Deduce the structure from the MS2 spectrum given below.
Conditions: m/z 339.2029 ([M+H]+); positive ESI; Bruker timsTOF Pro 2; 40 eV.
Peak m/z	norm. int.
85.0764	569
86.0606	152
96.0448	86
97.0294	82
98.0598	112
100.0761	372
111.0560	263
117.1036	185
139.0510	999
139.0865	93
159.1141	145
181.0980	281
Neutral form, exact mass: 338.1954
Annotate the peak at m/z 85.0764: C4H9N2+
Characteristic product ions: 100.0761 = methylene-morpholinium
Empirical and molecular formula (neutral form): C16H26N4O4
Compute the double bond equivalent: 6
What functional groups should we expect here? amide, morpholine
Propose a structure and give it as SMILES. C(NC(C)=O)C1CN(C(=O)CCCc2nc(CCC)no2)CCO1
What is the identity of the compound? N-({4-[4-(3-propyl-1,2,4-oxadiazol-5-yl)butanoyl]morpholin-2-yl}methyl)acetamide
